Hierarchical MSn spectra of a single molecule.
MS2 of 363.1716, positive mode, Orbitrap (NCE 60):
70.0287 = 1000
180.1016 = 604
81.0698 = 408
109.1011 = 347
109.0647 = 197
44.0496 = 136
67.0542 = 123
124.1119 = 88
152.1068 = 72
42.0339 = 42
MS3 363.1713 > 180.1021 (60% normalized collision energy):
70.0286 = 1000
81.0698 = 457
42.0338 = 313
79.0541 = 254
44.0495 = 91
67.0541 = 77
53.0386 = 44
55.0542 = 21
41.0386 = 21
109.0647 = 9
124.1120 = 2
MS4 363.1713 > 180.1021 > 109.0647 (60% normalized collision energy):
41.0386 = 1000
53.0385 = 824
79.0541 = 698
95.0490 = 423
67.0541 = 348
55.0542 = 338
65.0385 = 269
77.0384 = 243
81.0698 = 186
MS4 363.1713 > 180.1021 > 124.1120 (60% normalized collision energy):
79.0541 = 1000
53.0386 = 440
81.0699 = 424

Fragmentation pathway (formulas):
C19H24FN2O4+ -(C9H10FNO2)-> C10H14NO2+ -(C3H5NO)-> C7H9O+
C19H24FN2O4+ -(C9H10FNO2)-> C10H14NO2+ -(C2O2)-> C8H14N+
Fragmented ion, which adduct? [M+H]+. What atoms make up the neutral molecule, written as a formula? C19H23FN2O4. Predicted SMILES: O(CC)c1cc(F)ccc1NC(=O)C(C)N1C(=O)C2CCCCC2C1=O.
